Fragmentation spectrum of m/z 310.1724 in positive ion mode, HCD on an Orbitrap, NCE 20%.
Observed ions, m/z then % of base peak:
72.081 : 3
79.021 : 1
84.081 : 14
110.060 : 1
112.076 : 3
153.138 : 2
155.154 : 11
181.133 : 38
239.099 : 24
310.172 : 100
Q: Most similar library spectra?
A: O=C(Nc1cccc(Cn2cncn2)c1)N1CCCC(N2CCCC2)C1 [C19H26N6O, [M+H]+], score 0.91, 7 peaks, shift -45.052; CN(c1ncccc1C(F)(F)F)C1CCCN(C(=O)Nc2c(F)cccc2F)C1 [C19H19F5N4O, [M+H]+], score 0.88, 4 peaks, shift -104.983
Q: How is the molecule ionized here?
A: [M+H]+
Q: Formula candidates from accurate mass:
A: C16H21F2N3O (-0.5 ppm), C11H27N5OS2 (-1.9 ppm), C18H25ClFN (-2.7 ppm), C19H20FN3 (+3.2 ppm), C13H22F3N3O2 (-4.2 ppm); 11 CHNOPSFCl formulas within 5 ppm
Q: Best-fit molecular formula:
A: C16H21F2N3O
Q: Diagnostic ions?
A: 84.081 = tetrahydropyridinium (piperidine type)
Q: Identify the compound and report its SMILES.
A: O=C(Nc1cc(F)ccc1F)N1CCCC(N2CCCC2)C1
